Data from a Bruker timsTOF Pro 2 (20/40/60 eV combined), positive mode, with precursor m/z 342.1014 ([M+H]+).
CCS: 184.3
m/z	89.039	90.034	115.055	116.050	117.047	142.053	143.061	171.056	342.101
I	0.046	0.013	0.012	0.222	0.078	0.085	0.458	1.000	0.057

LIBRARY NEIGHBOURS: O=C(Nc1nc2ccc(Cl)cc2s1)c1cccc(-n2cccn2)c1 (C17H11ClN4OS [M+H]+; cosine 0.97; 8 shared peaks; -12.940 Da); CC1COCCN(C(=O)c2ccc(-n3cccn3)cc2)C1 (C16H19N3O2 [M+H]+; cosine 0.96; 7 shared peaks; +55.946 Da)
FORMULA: C18H16ClN3O2
PRECURSOR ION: C18H17ClN3O2+
NAME: N-(4-chloro-2-methoxy-5-methylphenyl)-3-(1H-pyrazol-1-yl)benzamide
SMILES: c1(C(=O)Nc2cc(C)c(Cl)cc2OC)cccc(-n2cccn2)c1
